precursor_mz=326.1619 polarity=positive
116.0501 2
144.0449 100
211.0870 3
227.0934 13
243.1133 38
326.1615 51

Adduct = [M+H]+
Formula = C17H19N5O2
Smiles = COC1CC(c2nncn2C)N(C(=O)c2cccc3cc[nH]c23)C1
Name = 7-[(2S,4R)-4-methoxy-2-(4-methyl-4H-1,2,4-triazol-3-yl)pyrrolidine-1-carbonyl]-1H-indole
Instrument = Bruker timsTOF Pro 2
Collision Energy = 20 eV
Ccs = 178.9
